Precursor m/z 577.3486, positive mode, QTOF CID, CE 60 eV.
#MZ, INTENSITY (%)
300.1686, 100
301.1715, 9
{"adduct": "[2M+Na]+", "formula": "C15H23N3O2"}
